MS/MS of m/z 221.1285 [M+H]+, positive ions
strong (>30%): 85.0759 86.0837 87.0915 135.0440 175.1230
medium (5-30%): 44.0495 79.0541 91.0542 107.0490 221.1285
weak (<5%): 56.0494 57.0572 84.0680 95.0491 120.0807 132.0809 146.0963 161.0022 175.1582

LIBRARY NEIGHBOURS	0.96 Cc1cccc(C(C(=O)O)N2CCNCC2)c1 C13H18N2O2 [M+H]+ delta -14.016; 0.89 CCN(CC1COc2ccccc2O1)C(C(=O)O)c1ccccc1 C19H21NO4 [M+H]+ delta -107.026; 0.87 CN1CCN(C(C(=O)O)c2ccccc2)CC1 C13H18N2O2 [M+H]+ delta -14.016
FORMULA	C12H16N2O2
FRAGMENTS	175.1230 C11H15N2+; 135.0440 C8H7O2+; 107.0490 C7H7O+; 87.0915 C4H11N2+; 86.0837 C4H10N2+; 85.0759 C4H9N2+; 79.0541 C6H7+; 44.0495 C2H6N+
SMILES	C(=O)(O)C(c1ccccc1)N1CCNCC1
NAME	2-phenyl-2-(piperazin-1-yl)acetic acid
INSTRUMENT	Orbitrap ID-X
COLLISION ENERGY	NCE 30
